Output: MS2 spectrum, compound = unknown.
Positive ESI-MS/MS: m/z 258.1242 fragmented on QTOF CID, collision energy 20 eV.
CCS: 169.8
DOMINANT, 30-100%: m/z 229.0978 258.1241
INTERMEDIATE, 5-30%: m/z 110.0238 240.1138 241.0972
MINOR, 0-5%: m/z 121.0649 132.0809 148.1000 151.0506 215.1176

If [M+H]+ is correct, the neutral compound is 258.1242 - 1.0073 = 257.1169 Da.
For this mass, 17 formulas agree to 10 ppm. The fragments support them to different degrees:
C6H17ClFN7O +0.8 ppm, 100%
C14H15N3O2 +1.9 ppm, 100%
C11H16FN3O3 -2.5 ppm, 92%
Equal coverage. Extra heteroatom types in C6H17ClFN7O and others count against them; C14H15N3O2 stands (+1.9 ppm, RDBE 9).
Key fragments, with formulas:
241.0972 C14H13N2O2+, loss of ammonia (H3N)
240.1138 C14H14N3O+, loss of water (H2O)
229.0978 C13H13N2O2+, loss of CH3N
215.1176 C13H15N2O+, loss of isocyanic acid (CHNO)
148.1000 C9H12N2+, loss of C5H4NO2
132.0809 C9H10N+, loss of C5H6N2O2
110.0238 C5H4NO2+, loss of C9H12N2
Candidate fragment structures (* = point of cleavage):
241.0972 *CCc1ccc(NC(=O)c2ncoc2C)cc1C*
148.1000 *Nc1ccc2c(c1)CNCC2
132.0809 *c1ccc2c(c1)CNCC2
110.0238 *C(=O)c1ncoc1C
The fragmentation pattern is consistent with Cc1ocnc1C(=O)Nc1ccc2c(c1)CNCC2, formula C14H15N3O2.
